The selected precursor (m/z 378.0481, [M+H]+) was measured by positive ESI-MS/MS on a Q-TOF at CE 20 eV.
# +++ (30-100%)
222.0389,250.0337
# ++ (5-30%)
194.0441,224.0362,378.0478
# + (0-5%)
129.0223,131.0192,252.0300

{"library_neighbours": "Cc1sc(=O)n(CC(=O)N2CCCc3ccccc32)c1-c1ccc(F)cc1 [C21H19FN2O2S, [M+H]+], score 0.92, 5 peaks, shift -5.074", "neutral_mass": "377.0401", "formula": "C17H13ClFN3O2S", "fragments": "250.0337 C12H9FNO2S+, 222.0389 C11H9FNOS+, 194.0441 C10H9FNS+", "smiles": "Cc1sc(=O)n(CC(=O)Nc2ccc(Cl)cn2)c1-c1ccc(F)cc1"}
